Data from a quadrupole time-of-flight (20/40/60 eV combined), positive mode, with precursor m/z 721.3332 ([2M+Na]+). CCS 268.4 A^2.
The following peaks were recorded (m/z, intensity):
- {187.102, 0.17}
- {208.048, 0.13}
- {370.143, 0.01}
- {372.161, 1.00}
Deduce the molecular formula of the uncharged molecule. C17H21F2N5O.
